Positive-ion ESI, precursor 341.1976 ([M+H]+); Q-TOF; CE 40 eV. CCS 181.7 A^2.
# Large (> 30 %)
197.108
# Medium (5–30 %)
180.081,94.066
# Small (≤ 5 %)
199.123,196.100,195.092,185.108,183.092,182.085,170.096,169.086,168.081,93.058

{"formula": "C19H24N4O2", "smiles": "COC1CC(C(N)=O)N(Cc2ccc(N(C)c3ccccc3)nc2)C1"}
